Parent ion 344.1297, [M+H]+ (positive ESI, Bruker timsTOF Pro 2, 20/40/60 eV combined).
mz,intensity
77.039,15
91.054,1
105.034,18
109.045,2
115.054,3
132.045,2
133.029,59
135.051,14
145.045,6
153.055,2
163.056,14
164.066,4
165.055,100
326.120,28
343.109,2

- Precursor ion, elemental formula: C19H19FNO4+
- Which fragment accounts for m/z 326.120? C19H17FNO3+
- Any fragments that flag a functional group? 105.034 = benzoyl, 77.039 = phenyl
- Formula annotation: C19H18FNO4
- Detected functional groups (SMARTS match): carboxylic acid; amide; methoxy; benzene ring; aryl fluoride
- Structure, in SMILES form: COc1ccc(CNC(=O)C2CC2c2cccc(F)c2)cc1C(=O)O
- Structure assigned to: 5-({[2-(3-fluorophenyl)cyclopropyl]formamido}methyl)-2-methoxybenzoic acid
